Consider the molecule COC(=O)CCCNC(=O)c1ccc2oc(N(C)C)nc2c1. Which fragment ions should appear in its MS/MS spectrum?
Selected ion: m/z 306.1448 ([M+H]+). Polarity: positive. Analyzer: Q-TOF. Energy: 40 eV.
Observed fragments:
strong (>30%): 161.0717 [C9H9N2O+] 189.0663 [C10H9N2O2+]
medium (5-30%): 133.0768 [C8H9N2+]
weak (<5%): 132.0459 [C8H6NO+] 163.0862 [C9H11N2O+] 175.0508 [C9H7N2O2+]
